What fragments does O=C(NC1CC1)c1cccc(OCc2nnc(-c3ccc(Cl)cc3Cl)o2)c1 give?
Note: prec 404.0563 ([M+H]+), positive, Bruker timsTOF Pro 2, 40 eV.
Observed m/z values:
<peaks>
92.050 12 = C6H6N+
105.034 13 = C7H5O+
120.045 15 = C7H6NO+
172.956 100
346.999 45 = C16H9Cl2N2O3+
</peaks>
